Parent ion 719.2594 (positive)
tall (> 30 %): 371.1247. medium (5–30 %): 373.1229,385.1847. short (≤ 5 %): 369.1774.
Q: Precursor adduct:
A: [2M+Na]+
Q: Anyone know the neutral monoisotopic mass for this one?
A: 348.1353
Q: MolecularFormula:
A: C17H21ClN4O2
Q: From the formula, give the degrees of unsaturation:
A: 9
Q: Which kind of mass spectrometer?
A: Bruker timsTOF Pro 2
Q: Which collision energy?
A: 20 eV
Q: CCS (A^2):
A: 250.8
